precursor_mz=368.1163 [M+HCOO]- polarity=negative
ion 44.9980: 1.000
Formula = C17H14FN5O
Smiles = O=C(c1cncc(-n2ccnn2)c1)N1CCCc2ccc(F)cc21
Name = 7-fluoro-1-[5-(1H-1,2,3-triazol-1-yl)pyridine-3-carbonyl]-1,2,3,4-tetrahydroquinoline
Instrument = Orbitrap ID-X
Collision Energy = NCE 20%
